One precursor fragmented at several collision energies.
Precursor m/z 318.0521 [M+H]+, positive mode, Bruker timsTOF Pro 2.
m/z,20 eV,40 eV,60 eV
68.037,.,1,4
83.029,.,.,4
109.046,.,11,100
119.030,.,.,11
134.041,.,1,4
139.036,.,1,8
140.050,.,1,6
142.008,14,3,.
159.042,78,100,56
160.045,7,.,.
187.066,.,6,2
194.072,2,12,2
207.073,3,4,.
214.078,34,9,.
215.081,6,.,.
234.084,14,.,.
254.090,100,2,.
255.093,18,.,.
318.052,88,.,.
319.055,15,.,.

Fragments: 159.042 C8H6F3+
Formula: C12H10F3N3O2S
Smiles: FC(F)(F)c1ccccc1CS(=O)(=O)Nc1cnccn1
